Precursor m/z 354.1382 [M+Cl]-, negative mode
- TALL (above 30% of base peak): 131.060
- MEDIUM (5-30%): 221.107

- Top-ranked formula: C20H21N3O
- Count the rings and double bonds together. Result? 12
- Structure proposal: C1(C)(C)CC(=O)C2=C(C1)Nc1ccccc1NC2c1ccccn1
- Instrument: Orbitrap ID-X
- Which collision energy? 60% (normalized)
